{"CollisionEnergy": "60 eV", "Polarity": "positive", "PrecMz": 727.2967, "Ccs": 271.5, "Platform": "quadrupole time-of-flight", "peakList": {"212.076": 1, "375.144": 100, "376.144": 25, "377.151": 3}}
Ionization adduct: [2M+Na]+
Exact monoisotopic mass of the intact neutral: 352.1535
Which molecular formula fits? C19H20N4O3
Top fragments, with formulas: 375.144 C19H20N4NaO3+
